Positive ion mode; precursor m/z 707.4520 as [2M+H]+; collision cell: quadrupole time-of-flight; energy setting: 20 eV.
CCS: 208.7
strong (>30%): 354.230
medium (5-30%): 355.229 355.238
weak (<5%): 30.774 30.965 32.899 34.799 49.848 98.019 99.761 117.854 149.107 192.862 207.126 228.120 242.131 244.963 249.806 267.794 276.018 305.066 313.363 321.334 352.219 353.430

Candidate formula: C20H27N5O. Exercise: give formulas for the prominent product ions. 354.230 C20H28N5O+. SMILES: CC1CC1C(=O)N1CCC2(CC1)CN(c1cnc(C#N)cn1)C2C(C)C.
